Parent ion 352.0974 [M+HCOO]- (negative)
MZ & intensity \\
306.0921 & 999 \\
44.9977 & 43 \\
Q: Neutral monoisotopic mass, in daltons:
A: 307.0991
Q: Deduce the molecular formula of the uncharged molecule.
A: C14H17N3O3S
Q: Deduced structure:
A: COC(=O)c1cnc(NCCCNC(C)=O)c2ccsc12
Q: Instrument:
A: Orbitrap ID-X
Q: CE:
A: NCE 15%
